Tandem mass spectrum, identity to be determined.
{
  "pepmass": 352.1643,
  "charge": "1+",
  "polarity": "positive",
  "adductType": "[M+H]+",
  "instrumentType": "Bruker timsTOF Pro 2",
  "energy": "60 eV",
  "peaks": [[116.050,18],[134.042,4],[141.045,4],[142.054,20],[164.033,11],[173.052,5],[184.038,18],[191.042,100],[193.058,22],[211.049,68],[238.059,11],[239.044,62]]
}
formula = C18H20F3N3O
name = N-cyclobutyl-N-(propan-2-yl)-4-[3-(trifluoromethyl)-1H-pyrazol-1-yl]benzamide
smiles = n1(-c2ccc(C(=O)N(C(C)C)C3CCC3)cc2)ccc(C(F)(F)F)n1
